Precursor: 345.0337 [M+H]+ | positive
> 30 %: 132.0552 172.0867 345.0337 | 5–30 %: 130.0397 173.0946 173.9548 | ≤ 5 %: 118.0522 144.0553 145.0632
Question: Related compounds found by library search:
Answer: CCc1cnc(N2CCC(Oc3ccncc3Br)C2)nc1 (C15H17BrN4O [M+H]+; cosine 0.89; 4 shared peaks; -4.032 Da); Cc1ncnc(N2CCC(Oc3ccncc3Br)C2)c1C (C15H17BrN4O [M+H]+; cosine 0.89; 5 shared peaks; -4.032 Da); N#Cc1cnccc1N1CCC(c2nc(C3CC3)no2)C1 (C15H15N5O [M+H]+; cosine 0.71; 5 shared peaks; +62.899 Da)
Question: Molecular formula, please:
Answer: C15H13BrN4O
Question: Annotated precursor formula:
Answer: C15H14BrN4O+
Question: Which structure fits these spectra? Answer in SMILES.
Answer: N#Cc1cc(N2CCC(Oc3ccncc3Br)C2)ccn1
Question: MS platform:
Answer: Orbitrap ID-X
Question: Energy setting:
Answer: NCE 20/45/60 merged
